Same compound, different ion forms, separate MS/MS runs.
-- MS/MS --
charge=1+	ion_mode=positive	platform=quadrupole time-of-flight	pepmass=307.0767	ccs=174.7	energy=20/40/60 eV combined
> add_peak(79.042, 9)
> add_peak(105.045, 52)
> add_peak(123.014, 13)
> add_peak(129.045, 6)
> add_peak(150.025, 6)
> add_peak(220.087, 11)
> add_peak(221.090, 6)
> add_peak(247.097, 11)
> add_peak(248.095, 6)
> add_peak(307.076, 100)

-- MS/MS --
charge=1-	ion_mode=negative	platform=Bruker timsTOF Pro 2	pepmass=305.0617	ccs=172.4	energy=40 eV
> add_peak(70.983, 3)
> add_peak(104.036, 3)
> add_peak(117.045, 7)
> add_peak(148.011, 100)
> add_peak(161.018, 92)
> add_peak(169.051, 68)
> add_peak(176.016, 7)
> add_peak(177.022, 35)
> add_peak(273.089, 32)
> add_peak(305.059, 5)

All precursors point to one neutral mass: 306.0694 from 307.0767 as [M+H]+, 306.0690 from 305.0617 as [M-H]-.
1. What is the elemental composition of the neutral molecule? C15H10N6S
2. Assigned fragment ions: from the [M+H]+ precursor, 129.045 C8H5N2+, 79.042 C5H5N+
3. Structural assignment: c1ccc2nc(Sc3nnc(-c4ccncc4)[nH]3)cnc2c1
